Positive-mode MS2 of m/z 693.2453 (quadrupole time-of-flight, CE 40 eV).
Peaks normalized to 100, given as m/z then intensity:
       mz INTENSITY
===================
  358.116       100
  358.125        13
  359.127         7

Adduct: [2M+Na]+
Neutral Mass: 335.1270
Formula: C19H17N3O3
